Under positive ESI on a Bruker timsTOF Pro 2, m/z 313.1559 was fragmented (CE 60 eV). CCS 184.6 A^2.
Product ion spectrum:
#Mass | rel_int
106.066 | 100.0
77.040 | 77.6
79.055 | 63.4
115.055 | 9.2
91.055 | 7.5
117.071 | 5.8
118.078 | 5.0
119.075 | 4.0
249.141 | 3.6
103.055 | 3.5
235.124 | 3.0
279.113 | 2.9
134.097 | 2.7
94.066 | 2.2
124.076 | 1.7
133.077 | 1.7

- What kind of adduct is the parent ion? [M+H]+
- Which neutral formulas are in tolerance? C13H23F3N2OS (+1.0 ppm), C18H20N2O3 (+3.9 ppm), C18H20F4 (-4.8 ppm), C13H26F2N2S2 (-6.2 ppm); 37 CHNOPSFCl formulas within 10 ppm
- Formula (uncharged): C18H20N2O3
- Groups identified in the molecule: carboxylic acid, amide, benzene ring, pyridine
- SMILES: Cc1cc(C)nc(C(=O)Nc2ccc(C(C)(C)C(=O)O)cc2)c1
